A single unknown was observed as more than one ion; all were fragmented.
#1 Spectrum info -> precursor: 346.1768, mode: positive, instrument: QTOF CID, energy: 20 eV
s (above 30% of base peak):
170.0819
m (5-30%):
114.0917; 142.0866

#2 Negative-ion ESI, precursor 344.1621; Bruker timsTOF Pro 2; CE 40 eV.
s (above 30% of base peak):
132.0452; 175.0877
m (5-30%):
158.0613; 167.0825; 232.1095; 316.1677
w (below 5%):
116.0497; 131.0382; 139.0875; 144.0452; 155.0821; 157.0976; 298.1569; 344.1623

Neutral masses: 345.1695 from 346.1768 as [M+H]+, 345.1694 from 344.1621 as [M-H]-.
{"formula": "C18H23N3O4", "fragments": "from the [M-H]- precursor, 316.1677 C17H22N3O3-, 232.1095 C12H14N3O2-, 175.0877 C10H11N2O-, 158.0613 C10H8NO-, 132.0452 C8H6NO-", "smiles": "O=C(CN1CCCCC(O)C1=O)NCCN1C(=O)Cc2ccccc21", "name": "2-(3-hydroxy-2-oxoazepan-1-yl)-N-[2-(2-oxo-2,3-dihydro-1H-indol-1-yl)ethyl]acetamide"}
